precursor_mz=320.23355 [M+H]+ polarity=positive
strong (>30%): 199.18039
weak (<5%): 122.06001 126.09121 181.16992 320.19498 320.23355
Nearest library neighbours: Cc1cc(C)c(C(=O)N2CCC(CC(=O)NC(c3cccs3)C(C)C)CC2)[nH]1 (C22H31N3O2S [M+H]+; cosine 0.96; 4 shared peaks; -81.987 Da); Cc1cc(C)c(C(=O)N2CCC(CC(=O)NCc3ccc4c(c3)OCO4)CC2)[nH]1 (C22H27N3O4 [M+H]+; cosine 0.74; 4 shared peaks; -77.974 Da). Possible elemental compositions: C18H29N3O2 (+0.9 ppm), C11H29N9S (-1.2 ppm), C15H30FN3O3 (-2.7 ppm), C13H30ClN7 (+3.6 ppm), C16H34NO3P (-4.3 ppm); 6 CHNOPSFCl formulas within 5 ppm. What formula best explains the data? C18H29N3O2. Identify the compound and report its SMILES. CCCCNC(=O)CC1CCN(C(=O)c2[nH]c(C)cc2C)CC1. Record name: N-butyl-2-[1-(3,5-dimethyl-1H-pyrrole-2-carbonyl)piperidin-4-yl]acetamide. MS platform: Orbitrap ID-X. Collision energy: NCE 15%.
